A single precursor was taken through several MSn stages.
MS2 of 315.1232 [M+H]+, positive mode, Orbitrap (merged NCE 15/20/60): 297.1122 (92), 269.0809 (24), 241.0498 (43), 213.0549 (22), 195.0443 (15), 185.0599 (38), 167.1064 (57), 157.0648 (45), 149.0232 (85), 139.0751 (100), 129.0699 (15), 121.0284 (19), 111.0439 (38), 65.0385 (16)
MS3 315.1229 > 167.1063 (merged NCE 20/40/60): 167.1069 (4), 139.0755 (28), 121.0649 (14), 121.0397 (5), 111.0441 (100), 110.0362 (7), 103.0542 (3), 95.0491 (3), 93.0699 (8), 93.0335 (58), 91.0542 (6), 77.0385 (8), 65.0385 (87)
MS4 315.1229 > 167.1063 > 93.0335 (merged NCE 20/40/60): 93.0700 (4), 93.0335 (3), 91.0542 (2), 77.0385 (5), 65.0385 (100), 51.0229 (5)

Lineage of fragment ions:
C18H19O5+ -(C8H4O3)-> C10H15O2+ -(C4H10O)-> C6H5O+
Formula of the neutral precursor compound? C18H18O5
Top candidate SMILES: CCOc1ccc(C(=O)c2ccccc2C(=O)O)cc1OCC
